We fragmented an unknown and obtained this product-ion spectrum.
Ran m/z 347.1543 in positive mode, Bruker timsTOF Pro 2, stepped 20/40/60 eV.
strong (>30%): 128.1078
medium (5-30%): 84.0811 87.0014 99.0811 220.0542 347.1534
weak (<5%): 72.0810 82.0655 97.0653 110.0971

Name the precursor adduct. [M+H]+. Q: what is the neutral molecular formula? C17H22N4O2S. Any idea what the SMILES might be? Cc1ccc(NC(=O)c2nnc(CNC(C)C3CCCO3)s2)cc1.
